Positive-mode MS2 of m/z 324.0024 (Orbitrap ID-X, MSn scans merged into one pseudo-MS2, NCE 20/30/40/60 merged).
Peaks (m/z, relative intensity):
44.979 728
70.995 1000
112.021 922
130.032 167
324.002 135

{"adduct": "[M+H]+", "candidate_formulas": "C12H10N3O2PS2 (-0.3 ppm), C13H10ClN3OS2 (-0.8 ppm), C7H11F2NO7S2 (+1.9 ppm), C14H11ClNO2PS (+4.5 ppm); 42 CHNOPSFCl formulas within 5 ppm", "formula": "C13H10ClN3OS2", "precursor_ion": "C13H11ClN3OS2+", "fragments": "112.021 C5H6NS+, 44.979 CHS+", "smiles": "Cc1nc(CSc2nnc(-c3ccc(Cl)cc3)o2)cs1"}
